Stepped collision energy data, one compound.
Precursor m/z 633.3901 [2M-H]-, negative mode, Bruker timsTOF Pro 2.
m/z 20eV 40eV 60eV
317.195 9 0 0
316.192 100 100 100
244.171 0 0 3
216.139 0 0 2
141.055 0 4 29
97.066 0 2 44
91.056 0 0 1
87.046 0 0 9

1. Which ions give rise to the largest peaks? 316.192 C19H26NO3-; 141.055 C7H9O3-; 97.066 C6H9O-
2. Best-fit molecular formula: C19H27NO3
3. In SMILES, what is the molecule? CC(C)(CCC(=O)O)C(=O)N1CCC(Cc2ccccc2)CC1
